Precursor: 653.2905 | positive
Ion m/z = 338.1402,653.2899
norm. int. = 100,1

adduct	[2M+Na]+
neutral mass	315.1504
formula	C15H25NO4S
fragments	338.1402 C15H25NNaO4S+
instrument	Bruker timsTOF Pro 2
collision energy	20 eV
ccs	259.9
